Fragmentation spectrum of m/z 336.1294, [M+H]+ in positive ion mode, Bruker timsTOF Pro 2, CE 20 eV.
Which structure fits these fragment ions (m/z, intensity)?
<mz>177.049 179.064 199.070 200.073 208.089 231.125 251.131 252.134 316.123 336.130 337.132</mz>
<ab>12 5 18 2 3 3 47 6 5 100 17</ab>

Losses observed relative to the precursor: FH (hydrogen fluoride) to 316.123
Formula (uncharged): C15H18FN5OS
SMILES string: CN(CC1CC(F)CN1Cc1nccs1)C(=O)c1cncnc1
